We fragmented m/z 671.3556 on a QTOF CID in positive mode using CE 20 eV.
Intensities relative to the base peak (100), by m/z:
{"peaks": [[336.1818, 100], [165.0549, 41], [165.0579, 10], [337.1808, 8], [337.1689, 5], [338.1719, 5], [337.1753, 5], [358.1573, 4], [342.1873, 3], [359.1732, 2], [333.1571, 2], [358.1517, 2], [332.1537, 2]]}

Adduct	[2M+H]+
Formula	C18H25NO5
Fragments	336.1818 C18H26NO5+, 165.0549 C9H9O3+
Smiles	COc1cccc(OC)c1C(=O)OCC(=O)N1C(C)CCCC1C
